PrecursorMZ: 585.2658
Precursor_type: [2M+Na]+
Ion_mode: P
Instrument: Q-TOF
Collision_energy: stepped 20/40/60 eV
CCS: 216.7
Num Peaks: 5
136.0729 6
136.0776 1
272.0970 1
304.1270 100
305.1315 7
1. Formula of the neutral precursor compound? C13H19N3O4
2. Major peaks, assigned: 304.1270 C13H19N3NaO4+; 136.0729 C6H11NNaO+
3. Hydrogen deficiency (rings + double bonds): 6
4. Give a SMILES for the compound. COCC1(C(=O)O)CCCN1C(=O)Cc1ccnn1C
